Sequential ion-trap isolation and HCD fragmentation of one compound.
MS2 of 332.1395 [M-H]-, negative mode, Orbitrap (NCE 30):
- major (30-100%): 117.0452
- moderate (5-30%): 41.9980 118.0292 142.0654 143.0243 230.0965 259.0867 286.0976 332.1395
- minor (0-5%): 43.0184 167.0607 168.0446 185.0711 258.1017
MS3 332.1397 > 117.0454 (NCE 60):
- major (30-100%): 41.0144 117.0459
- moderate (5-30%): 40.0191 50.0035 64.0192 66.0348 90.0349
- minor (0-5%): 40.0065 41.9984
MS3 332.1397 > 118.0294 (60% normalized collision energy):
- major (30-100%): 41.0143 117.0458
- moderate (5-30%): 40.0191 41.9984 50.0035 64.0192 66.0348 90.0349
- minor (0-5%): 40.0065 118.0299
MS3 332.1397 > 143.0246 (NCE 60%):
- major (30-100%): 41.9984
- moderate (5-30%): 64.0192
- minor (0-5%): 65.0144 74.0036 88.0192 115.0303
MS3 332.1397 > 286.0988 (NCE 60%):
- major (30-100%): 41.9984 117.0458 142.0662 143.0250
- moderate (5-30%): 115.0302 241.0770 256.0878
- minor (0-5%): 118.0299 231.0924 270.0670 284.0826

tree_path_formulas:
C20H18N3O2- -(C13H13NO2)-> C7H5N2-
C20H18N3O2- -(C13H14N2O)-> C7H4NO-
C20H18N3O2- -(C12H15NO)-> C8H3N2O-
C20H18N3O2- -(C2H6O)-> C18H12N3O-
FORMULA: C20H19N3O2
SMILES: CCOc1ccccc1C=NNC(=O)c1cc2ccccc2nc1C
NAME: N'-(2-ethoxybenzylidene)-2-methyl-3-quinolinecarbohydrazide
